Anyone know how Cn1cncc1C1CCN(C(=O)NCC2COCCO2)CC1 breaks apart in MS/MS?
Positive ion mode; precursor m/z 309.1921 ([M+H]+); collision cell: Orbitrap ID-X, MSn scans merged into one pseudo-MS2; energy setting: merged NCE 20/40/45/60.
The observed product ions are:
        idx         m/z intensidade  atribuição
          1     55.0542        0.05       C4H7+
          2     56.0131        0.21     C2H2NO+
          3     56.0494        0.07      C3H6N+
          4     68.0494        0.06      C4H6N+
          5     80.0494        0.09      C5H6N+
          6     83.0602        0.07     C4H7N2+
          7     84.0806        0.08     C5H10N+
          8     95.0603        0.34     C5H7N2+
          9    107.0603        0.06     C6H7N2+
         10    108.0681        0.15     C6H8N2+
         11    108.0807        0.10     C7H10N+
         12    109.0760        0.15     C6H9N2+
         13    121.0760        0.18     C7H9N2+
         14    127.0500        0.07   C5H7N2O2+
         15    149.1072        0.38    C9H13N2+
         16    164.0818        0.72   C8H10N3O+
         17    164.1180        0.06    C9H14N3+
         18    166.1339        0.78    C9H16N3+
         19    192.1131        0.49  C10H14N3O+
         20    309.1925        1.00 C15H25N4O3+
